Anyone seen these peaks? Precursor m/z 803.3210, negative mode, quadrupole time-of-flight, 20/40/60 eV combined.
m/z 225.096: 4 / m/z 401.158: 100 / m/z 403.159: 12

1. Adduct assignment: [2M-H]-
2. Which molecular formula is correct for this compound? C18H30N2O4S2
3. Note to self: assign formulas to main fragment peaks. 225.096 C12H17O2S-
4. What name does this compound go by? N-[1-(4-tert-butyl-2,6-dimethylbenzenesulfonyl)piperidin-4-yl]methanesulfonamide
5. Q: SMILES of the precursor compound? Cc1cc(C(C)(C)C)cc(C)c1S(=O)(=O)N1CCC(NS(C)(=O)=O)CC1
